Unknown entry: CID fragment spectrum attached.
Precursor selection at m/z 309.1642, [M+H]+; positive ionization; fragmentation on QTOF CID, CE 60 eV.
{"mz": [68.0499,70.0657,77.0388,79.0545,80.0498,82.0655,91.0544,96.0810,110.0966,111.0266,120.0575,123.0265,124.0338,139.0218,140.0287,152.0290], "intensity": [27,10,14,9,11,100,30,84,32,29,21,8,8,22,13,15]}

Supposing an [M+H]+ ion, M works out to 309.1642 - 1.0073 = 308.1569 Da.
28 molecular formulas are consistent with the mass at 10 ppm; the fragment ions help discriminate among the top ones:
C16H24N2O2S +3.5 ppm, 100%
C11H22F2N6S -8.3 ppm, 87%
C9H21FN8OS +8.5 ppm, 100%
Result: C16H24N2O2S (+3.5 ppm, RDBE 6). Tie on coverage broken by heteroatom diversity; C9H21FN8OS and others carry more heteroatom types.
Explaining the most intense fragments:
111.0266 C6H7S+, loss of C10H18N2O2
110.0966 C7H12N+, loss of C9H13NO2S
96.0810 C6H10N+, loss of C10H15NO2S
91.0544 C7H7+, loss of C9H18N2O2S
82.0655 C5H8N+, loss of C11H17NO2S
Substructure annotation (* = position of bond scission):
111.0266 *Sc1ccc(*)cc1
110.0966 *CCN1CCC(*)CC1
96.0810 *CN1CCC(*)CC1
82.0655 *C1CCN(*)CC1
The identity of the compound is CSc1ccc(OCCN2CCC(NC(C)=O)CC2)cc1, formula C16H24N2O2S.
